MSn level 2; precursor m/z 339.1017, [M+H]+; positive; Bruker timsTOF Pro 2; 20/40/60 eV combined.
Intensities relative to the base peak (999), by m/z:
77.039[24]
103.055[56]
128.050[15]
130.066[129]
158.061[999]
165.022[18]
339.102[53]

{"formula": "C18H15ClN4O", "smiles": "Cn1cc(C(=O)NCc2cn3cc(Cl)ccc3n2)c2ccccc21"}
